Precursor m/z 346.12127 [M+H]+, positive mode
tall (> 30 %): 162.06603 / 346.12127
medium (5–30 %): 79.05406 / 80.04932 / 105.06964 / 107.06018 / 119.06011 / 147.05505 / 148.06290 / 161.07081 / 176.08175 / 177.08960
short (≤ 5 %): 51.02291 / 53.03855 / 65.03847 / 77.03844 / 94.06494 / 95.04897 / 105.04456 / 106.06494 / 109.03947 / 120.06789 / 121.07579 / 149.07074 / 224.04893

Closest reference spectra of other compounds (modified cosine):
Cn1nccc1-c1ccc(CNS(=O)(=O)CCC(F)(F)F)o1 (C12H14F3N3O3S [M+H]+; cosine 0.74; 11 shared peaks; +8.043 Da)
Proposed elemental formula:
C17H19N3O3S
Molecular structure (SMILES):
Cn1nccc1-c1ccc(CNS(=O)(=O)Cc2cccc(C)c2)o1
Instrument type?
Orbitrap ID-X, MSn scans merged into one pseudo-MS2
CE:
NCE 20/40/45/60 merged
